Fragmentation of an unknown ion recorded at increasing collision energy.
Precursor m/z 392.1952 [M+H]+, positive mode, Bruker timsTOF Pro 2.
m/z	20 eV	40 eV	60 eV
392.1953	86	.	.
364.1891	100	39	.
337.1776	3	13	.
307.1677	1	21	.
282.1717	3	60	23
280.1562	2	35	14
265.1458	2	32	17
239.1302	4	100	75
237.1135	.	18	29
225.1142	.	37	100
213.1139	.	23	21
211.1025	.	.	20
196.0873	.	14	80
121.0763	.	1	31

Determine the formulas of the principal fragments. 282.1717 C16H20N5+; 280.1562 C16H18N5+; 265.1458 C16H17N4+; 239.1302 C14H15N4+; 237.1135 C14H13N4+; 225.1142 C13H13N4+; 213.1139 C12H13N4+; 196.0873 C12H10N3+. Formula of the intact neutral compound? C19H21N9O. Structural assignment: O=C(Cn1cnnn1)N1CCN(c2nc(-c3cccnc3)nc3c2CCC3)CC1.
